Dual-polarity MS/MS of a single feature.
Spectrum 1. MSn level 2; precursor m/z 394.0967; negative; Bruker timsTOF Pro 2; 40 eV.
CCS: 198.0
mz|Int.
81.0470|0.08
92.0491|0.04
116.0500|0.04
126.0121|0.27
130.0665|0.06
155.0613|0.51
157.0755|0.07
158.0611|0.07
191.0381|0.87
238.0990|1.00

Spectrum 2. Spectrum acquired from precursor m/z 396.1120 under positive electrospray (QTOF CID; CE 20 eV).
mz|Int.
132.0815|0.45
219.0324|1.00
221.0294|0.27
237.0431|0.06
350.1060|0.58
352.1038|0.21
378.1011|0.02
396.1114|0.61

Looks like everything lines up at 395.1040 from 394.0967 as [M-H]-, 395.1047 from 396.1120 as [M+H]+ neutral.
Proposed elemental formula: C21H18ClN3O3
Peak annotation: from the [M+H]+ precursor, 350.1060 C20H17ClN3O+, 219.0324 C11H8ClN2O+, 132.0815 C9H10N+
Canonical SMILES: Cc1cc(C(=O)N2Cc3ccccc3CC2C(=O)O)nn1-c1ccccc1Cl
